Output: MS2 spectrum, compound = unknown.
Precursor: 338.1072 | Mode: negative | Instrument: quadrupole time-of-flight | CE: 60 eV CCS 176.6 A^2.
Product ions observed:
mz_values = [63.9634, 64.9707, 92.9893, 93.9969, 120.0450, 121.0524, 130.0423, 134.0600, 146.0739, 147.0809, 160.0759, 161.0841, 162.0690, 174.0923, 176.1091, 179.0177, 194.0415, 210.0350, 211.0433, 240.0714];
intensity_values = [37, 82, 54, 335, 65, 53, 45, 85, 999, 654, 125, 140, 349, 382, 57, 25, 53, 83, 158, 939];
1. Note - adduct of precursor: [M-H]-
2. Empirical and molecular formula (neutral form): C16H21NO5S
3. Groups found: carboxylic acid, sulfonamide, benzene ring
4. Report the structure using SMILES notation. CN(C1CC(C(=O)O)C1)S(=O)(=O)c1ccc2c(c1)CC(C)(C)O2
